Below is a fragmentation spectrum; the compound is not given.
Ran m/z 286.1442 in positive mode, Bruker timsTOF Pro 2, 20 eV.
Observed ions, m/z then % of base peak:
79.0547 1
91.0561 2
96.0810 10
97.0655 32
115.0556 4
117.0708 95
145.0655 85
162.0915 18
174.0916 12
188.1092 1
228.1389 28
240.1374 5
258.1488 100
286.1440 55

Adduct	[M+H-NH3]+
Neutral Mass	302.1630
Formula	C17H22N2O3
Rdbe	8
Groups	amide, benzene ring
Smiles	NC(=O)C1(CNC(=O)C2(c3ccccc3)CC2)CCOCC1
